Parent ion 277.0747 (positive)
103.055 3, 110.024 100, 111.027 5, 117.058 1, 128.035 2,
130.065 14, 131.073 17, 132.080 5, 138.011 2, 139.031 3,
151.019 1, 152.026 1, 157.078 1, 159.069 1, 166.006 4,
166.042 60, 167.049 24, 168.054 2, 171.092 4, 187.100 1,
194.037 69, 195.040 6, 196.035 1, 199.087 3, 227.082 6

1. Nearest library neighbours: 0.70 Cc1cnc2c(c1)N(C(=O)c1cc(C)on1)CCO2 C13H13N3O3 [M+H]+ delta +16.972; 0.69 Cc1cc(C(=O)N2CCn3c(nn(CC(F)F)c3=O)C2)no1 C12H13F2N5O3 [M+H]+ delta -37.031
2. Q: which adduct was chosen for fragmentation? [M+H]+
3. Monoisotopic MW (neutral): 276.0666
4. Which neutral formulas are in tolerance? C11H16O6S (+2.4 ppm), C14H13ClN2O2 (+3.1 ppm), C20H8N2 (-4.8 ppm), C17H9FN2O (-8.9 ppm); 44 CHNOPSFCl formulas within 10 ppm
5. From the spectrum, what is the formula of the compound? C14H13ClN2O2
6. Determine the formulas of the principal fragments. 227.082 C13H11N2O2+, 194.037 C10H9ClNO+, 171.092 C11H11N2+, 166.042 C9H9ClN+, 166.006 C8H5ClNO+, 131.073 C9H9N+, 130.065 C9H8N+, 110.024 C5H4NO2+
7. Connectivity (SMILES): Cc1cc(C(=O)N2CCCc3cccc(Cl)c32)no1
8. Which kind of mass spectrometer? Bruker timsTOF Pro 2
9. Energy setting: 40 eV
10. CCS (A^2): 155.2
